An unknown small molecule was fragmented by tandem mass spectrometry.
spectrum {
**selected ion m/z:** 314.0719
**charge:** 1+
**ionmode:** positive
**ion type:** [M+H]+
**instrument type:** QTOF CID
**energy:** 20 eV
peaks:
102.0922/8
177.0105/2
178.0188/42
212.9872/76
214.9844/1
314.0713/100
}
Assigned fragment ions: 212.9872 C10H7Cl2O+, 102.0922 C5H12NO+. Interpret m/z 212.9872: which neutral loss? C5H11NO. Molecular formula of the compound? C15H17Cl2NO2. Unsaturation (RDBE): 7. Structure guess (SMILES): O=C(NCC1CCOC1)C1CC1c1cccc(Cl)c1Cl.
